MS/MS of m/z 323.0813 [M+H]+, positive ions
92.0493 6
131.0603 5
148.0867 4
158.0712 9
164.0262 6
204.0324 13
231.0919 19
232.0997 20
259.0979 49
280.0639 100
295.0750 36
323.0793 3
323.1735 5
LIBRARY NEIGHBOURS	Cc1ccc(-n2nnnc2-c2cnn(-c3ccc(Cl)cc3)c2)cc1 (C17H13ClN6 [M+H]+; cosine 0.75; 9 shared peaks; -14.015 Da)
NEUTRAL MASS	322.0734
FORMULA	C16H11ClN6
PRECURSOR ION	C16H12ClN6+
SMILES	Clc1ccccc1-c1[nH]ncc1-c1nnnn1-c1ccccc1
NAME	5-[5-(2-chlorophenyl)-1H-pyrazol-4-yl]-1-phenyl-1H-tetraazole
INSTRUMENT	Orbitrap ID-X
COLLISION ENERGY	30% (normalized)
